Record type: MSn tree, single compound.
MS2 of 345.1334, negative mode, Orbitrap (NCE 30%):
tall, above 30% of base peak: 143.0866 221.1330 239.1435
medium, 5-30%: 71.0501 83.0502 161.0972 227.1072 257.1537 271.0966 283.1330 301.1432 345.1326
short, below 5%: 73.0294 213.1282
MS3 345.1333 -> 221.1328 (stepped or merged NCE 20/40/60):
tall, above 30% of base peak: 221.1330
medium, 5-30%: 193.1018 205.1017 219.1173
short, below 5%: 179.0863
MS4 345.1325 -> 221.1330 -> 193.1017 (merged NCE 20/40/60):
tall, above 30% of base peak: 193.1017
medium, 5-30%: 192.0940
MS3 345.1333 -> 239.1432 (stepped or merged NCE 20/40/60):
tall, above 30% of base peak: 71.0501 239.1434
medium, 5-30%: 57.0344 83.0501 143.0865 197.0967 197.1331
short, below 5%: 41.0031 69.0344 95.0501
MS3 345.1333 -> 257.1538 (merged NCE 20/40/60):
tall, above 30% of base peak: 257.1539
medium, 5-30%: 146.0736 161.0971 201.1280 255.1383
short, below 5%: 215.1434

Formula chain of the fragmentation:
C19H21O6- -(C2H4O6)-> C17H17- -(C2H4)-> C15H13-
C19H21O6- -(C2H2O5)-> C17H19O-
C19H21O6- -(C2O4)-> C17H21O2-
adduct: [M-H]-
formula: C19H22O6
class: Lipids and lipid-like molecules > Prenol lipids > Diterpenoids
np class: Terpenoids / Diterpenoids
smiles: C=C1CC23CC1(O)CCC2C12C=CC(O)C(C)(C(=O)O1)C2C3C(=O)O
name: Gibberellins
